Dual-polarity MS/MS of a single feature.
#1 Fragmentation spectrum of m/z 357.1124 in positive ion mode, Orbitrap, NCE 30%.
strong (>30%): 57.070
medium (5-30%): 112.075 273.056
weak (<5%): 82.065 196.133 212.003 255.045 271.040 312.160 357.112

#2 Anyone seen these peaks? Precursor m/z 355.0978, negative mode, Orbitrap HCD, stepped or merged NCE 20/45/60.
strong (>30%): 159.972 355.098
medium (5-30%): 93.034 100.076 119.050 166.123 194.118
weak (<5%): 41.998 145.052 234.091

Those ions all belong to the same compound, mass 356.1051 from 357.1124 as [M+H]+, 356.1051 from 355.0978 as [M-H]-.
Formula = C17H22Cl2N2O2
Fragments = from the [M+H]+ precursor, 273.056 C12H15Cl2N2O+; 112.075 C6H10NO+; 57.070 C4H9+
Smiles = CC(C)(C)C(=O)N1CCC(C(=O)Nc2ccc(Cl)c(Cl)c2)CC1
